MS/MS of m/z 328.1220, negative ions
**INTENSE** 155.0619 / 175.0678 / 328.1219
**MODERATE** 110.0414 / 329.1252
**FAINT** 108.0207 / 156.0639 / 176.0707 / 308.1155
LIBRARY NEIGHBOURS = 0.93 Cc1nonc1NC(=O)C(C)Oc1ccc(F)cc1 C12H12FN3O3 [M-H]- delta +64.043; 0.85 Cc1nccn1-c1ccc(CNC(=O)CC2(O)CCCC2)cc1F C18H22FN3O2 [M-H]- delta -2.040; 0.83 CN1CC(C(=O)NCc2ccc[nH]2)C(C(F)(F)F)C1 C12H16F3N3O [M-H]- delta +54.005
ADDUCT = [M-H]-
CANDIDATE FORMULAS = C16H16FN5O2 (+1.4 ppm), C13H26ClFNO3P (-9.1 ppm), C11H14F3N9 (-9.6 ppm); 44 CHNOPSFCl formulas within 10 ppm
FORMULA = C16H16FN5O2
FRAGMENTS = 308.1155 C16H14N5O2-, 175.0678 C10H8FN2-, 155.0619 C10H7N2-
SMILES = Cc1c(C(=O)Nc2cnn(CCO)c2)cnn1-c1ccccc1F
INSTRUMENT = Bruker timsTOF Pro 2
COLLISION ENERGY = 20 eV
CCS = 185.1
